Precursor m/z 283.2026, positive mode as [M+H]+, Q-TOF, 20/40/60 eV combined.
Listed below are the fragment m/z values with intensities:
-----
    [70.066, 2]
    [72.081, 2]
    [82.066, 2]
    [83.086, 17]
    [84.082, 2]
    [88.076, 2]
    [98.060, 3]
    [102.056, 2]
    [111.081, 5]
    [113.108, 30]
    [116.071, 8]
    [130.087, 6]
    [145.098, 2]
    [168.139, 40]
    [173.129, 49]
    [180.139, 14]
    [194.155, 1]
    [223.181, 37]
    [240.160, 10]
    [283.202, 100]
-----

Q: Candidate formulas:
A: C15H26N2O3 (+3.5 ppm), C13H23FN6 (-5.3 ppm), C9H27N6O2P (+7.1 ppm), C10H24F2N6O (-9.4 ppm); 11 CHNOPSFCl formulas within 10 ppm
Q: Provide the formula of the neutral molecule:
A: C15H26N2O3
Q: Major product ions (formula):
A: 223.181 C13H23N2O+, 173.129 C8H17N2O2+, 168.139 C10H18NO+, 113.108 C6H13N2+, 83.086 C6H11+
Q: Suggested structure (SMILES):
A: O=C(O)CCN1CCCN(C(=O)CC2CCCC2)CC1
Q: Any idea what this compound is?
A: 3-[4-(2-cyclopentylacetyl)-1,4-diazepan-1-yl]propanoic acid
